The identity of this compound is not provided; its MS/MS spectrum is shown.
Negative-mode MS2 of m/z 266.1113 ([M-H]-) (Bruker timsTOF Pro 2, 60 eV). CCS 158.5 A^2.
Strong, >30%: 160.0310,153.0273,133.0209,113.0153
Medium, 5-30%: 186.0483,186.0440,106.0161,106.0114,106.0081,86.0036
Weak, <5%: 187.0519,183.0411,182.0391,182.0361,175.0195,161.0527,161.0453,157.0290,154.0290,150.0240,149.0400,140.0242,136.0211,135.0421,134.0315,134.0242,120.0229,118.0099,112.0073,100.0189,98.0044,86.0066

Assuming [M-H]-, subtracting the adduct gives 266.1113 + 1.0073 = 267.1186 Da for the neutral.
Searched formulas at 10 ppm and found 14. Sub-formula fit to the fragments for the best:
C13H15F2N3O +1.0 ppm, 90%
C10H16F3N3O2 -3.3 ppm, 72%
C12H20ClF2NO -5.9 ppm, 77%
C13H18FN3S -7.4 ppm, 69%
Given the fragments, C13H15F2N3O is the most plausible formula (+1.0 ppm; RDBE 7).
Given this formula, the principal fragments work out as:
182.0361 C10H4N3O-, loss of C3H10F2
153.0273 C7H3F2N2-, loss of C6H11NO
133.0209 C7H2FN2-, loss of C6H12FNO
106.0081 C6HFN-, loss of C7H13FN2O
Formula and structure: C13H15F2N3O; CCCNC(=O)CCNc1c(F)cc(C#N)cc1F
